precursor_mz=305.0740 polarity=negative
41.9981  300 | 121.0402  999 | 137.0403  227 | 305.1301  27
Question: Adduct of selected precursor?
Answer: [M-H]-
Question: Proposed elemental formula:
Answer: C15H12F2N2O3
Question: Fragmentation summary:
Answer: 137.0403 C8H6FO-, 121.0402 C6H5N2O-, 41.9981 CNO-
Question: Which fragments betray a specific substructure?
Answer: 41.9981 = cyanate
Question: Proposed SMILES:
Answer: O=C(O)CC(NC(=O)c1ccncc1)c1ccc(F)cc1F
Question: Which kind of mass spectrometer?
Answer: Orbitrap ID-X
Question: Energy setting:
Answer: NCE 30
